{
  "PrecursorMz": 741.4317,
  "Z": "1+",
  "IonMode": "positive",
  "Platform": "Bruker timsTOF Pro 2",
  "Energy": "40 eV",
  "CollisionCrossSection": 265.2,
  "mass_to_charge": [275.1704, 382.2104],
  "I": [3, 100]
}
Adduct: [2M+Na]+
Neutral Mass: 359.2209
Formula: C20H29N3O3
Precursor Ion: C40H58N6NaO6+
